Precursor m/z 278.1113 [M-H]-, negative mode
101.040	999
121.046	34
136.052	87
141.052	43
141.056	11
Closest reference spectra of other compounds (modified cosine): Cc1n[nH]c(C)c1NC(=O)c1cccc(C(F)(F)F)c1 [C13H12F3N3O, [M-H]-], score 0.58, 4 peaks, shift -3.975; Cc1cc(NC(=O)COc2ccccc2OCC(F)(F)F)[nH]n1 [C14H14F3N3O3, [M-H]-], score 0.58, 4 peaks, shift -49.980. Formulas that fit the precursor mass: C14H15F2N3O (+0.9 ppm), C11H16F3N3O2 (-3.2 ppm), C8H18ClN7O2 (-8.9 ppm); 18 CHNOPSFCl formulas within 10 ppm. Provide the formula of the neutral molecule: C14H15F2N3O. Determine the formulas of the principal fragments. 141.052 C8H7F2-, 136.052 C6H6N3O-, 121.046 C8H6F-, 101.040 C8H5-. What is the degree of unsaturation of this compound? 8. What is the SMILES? Cc1n[nH]c(NC(=O)Cc2cccc(C(F)F)c2)c1C. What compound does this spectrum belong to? 2-[3-(difluoromethyl)phenyl]-N-(3,4-dimethyl-1H-pyrazol-5-yl)acetamide. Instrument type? Bruker timsTOF Pro 2. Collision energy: 60 eV. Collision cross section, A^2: 167.3.
